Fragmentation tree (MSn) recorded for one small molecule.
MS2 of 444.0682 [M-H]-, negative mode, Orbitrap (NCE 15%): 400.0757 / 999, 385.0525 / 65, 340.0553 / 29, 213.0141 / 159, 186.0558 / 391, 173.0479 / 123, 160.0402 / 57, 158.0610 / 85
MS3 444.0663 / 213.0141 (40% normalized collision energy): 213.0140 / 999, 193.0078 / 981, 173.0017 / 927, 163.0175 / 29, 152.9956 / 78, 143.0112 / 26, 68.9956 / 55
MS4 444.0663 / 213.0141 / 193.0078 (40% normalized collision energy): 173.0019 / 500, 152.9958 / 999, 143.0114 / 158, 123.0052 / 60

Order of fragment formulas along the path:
C20H12F6NO4-, minus C12H9NO4 gives C8H3F6-, minus FH gives C8H2F5-
Formula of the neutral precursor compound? C20H13F6NO4. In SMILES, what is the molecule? COc1cc(C=C(C#N)C(=O)O)ccc1OCc1ccc(C(F)(F)F)cc1C(F)(F)F. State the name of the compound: PROTAC ERRalpha ligand 2.
